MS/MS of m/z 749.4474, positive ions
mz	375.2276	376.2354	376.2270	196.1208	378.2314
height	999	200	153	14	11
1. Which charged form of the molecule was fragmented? [2M+H]+
2. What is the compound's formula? C21H30N2O4
3. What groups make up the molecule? carboxylic acid; amide; piperazine
4. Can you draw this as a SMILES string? O=C(N1CCN(C(=O)C2(C(=O)O)CCC2)CC1)C12CC3CC(CC(C3)C1)C2
5. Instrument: Bruker timsTOF Pro 2
6. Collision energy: 20 eV
7. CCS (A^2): 272.4
